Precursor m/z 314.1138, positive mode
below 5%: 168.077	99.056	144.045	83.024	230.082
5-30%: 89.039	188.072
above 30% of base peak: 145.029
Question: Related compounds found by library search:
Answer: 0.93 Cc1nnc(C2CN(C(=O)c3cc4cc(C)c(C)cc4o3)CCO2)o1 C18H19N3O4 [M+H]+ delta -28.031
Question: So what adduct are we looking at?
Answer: [M+H]+
Question: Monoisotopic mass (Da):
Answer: 313.1063
Question: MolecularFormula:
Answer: C16H15N3O4
Question: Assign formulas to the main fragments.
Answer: 188.072 C11H10NO2+; 168.077 C7H10N3O2+; 145.029 C9H5O2+; 89.039 C7H5+
Question: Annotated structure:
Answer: Cc1nnc(C2CN(C(=O)c3cc4ccccc4o3)CCO2)o1
Question: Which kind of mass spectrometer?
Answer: Bruker timsTOF Pro 2
Question: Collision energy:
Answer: 40 eV
Question: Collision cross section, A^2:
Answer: 170.1
